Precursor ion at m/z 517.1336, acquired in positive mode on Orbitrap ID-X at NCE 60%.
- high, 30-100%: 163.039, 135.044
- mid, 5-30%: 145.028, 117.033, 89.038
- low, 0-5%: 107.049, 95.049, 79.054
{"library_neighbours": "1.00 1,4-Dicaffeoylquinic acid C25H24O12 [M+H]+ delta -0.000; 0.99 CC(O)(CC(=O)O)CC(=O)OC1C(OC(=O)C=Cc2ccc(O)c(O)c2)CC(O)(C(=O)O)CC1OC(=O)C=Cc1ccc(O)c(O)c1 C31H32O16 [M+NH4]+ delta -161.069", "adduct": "[M+H]+", "candidate_formulas": "C25H29ClF3O2PS (-0.6 ppm), C25H24O12 (-0.9 ppm), C25H21ClN8OS (+3.0 ppm), C20H18F6N8S (-3.1 ppm), C18H22ClFN8O7 (-4.0 ppm); 284 CHNOPSFCl formulas within 5 ppm", "formula": "C25H24O12", "fragments": "163.039 C9H7O3+, 145.028 C9H5O2+, 135.044 C8H7O2+, 117.033 C8H5O+, 107.049 C7H7O+, 89.038 C7H5+", "np_class": "Shikimates and Phenylpropanoids; Phenylpropanoids (C6-C3)", "smiles": "O=C(C=Cc1ccc(O)c(O)c1)OC1CC(O)(C(=O)O)CC(OC(=O)C=Cc2ccc(O)c(O)c2)C1O", "name": "Dicaffeoylquinic acid", "reported_from": "Ipomoea batatas, Solidago canadensis, Pyrus communis and 44 more"}
